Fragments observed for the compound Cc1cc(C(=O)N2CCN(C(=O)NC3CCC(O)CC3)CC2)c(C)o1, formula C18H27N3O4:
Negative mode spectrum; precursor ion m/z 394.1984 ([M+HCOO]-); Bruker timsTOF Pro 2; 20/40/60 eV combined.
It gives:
strong (>30%): 207.1135 [C11H15N2O2-] 348.1900 [C18H26N3O4-]
medium (5-30%): 93.0344 [C6H5O-] 138.0547 [C7H8NO2-] 348.1787
weak (<5%): 192.0904 [C10H12N2O2-]
CCS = 204.4
